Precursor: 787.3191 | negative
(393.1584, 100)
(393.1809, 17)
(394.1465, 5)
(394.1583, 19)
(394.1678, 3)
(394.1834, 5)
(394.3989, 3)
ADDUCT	[2M-H]-
FORMULA	C21H22N4O4
PRECURSOR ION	C42H43N8O8-
INSTRUMENT	Bruker timsTOF Pro 2
COLLISION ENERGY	40 eV
CCS	265.0
